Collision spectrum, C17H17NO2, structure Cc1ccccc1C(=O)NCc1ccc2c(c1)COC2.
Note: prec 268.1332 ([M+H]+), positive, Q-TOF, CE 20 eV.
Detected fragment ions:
dominant (over 30%): 133.065 [C9H9O+]
intermediate (5 to 30%): 105.070 [C8H9+]; 268.133 [C17H18NO2+]; 119.049 [C8H7O+]
minor (up to 5%): 136.076 [C8H10NO+]
Ion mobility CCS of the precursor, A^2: 168.1
